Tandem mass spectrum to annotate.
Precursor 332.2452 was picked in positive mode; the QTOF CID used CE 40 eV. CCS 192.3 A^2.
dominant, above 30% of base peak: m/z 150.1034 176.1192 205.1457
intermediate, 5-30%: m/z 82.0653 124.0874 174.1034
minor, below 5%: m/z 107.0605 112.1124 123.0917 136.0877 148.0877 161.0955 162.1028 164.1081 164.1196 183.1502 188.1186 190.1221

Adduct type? [M+H]+
Exact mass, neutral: 331.2372
Precursor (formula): C18H30N5O+
For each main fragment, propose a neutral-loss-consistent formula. 205.1457 C11H17N4+, 176.1192 C10H14N3+, 150.1034 C8H12N3+
Calculated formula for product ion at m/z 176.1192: C10H14N3+
Identify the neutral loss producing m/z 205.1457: C7H13NO
Which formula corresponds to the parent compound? C18H29N5O
Ring/double-bond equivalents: 7
Please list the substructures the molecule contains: amide; tertiary amine; aniline nitrogen; piperidine; piperazine; pyrimidine
Structure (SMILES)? Cc1cc(C)nc(N2CCN(CC(=O)N3CCCCC3C)CC2)n1
